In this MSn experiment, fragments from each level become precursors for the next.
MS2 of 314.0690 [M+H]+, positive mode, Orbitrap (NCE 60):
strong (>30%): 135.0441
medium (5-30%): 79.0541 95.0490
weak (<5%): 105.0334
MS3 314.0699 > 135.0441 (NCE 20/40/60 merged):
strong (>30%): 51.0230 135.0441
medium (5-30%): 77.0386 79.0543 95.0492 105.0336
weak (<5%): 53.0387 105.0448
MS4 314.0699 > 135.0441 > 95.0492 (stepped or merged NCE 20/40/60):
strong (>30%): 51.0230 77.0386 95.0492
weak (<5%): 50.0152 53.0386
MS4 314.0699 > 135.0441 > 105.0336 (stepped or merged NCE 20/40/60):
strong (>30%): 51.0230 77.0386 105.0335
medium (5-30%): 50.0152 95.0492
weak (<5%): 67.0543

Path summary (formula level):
C16H13ClN3O2+ -(C8H6ClN3)-> C8H7O2+ -(C2O)-> C6H7O+
C16H13ClN3O2+ -(C8H6ClN3)-> C8H7O2+ -(CH2O)-> C7H5O+
{"formula": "C16H12ClN3O2", "smiles": "Clc1ccc2ncnc(NCc3ccc4c(c3)OCO4)c2c1", "name": "MBCQ"}
